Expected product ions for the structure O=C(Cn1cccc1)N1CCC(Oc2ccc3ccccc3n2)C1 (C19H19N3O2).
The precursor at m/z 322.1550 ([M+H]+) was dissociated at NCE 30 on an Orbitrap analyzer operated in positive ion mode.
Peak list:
# below 5%
82.065 [C5H8N+] 132.080 [C9H10N+] 135.055 [C7H7N2O+]
# 5-30%
70.065 [C4H8N+] 198.091 [C13H12NO+] 322.154 [C19H20N3O2+]
# above 30% of base peak
80.049 [C5H6N+] 146.060 [C9H8NO+] 149.107 [C9H13N2+] 177.102 [C10H13N2O+]
